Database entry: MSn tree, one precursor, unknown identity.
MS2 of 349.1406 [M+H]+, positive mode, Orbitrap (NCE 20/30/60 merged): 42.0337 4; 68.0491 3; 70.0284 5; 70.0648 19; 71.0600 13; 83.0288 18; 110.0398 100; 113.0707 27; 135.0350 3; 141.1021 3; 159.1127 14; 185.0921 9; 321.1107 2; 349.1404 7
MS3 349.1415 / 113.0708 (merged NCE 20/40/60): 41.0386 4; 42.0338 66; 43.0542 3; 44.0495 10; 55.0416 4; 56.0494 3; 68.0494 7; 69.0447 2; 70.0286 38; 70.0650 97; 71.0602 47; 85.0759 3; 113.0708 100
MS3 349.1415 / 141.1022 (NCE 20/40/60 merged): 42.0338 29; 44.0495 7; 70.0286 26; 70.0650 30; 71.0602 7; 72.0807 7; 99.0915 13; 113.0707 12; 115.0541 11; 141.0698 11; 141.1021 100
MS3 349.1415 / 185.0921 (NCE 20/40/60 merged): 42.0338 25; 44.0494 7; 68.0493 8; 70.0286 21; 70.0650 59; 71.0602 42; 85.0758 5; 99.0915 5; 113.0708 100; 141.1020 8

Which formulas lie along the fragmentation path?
C15H18FN6O3+, minus C10H9FN4O2 gives C5H9N2O+
C15H18FN6O3+, minus C8H5FN4O2 gives C7H13N2O+
C15H18FN6O3+, minus C7H5FN4 gives C8H13N2O3+
1. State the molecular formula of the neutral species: C15H17FN6O3
2. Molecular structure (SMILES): c1cc(F)ccc1-n1nnc(C(=O)N2CCN(C(=O)OCC)CC2)n1
